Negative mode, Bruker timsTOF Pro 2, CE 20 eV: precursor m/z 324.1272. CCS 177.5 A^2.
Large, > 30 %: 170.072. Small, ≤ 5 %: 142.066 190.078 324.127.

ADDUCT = [M-H]-
CANDIDATE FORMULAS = C17H16FN5O (+1.8 ppm), C9H20F5N5S (-4.6 ppm), C17H19N5S (-5.0 ppm), C11H18F3N5O3 (-5.2 ppm), C14H22F3NO2S (+6.6 ppm); 39 CHNOPSFCl formulas within 10 ppm
FORMULA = C17H16FN5O
SMILES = O=C(NCc1cccnc1)Nc1ccnn1Cc1ccccc1F
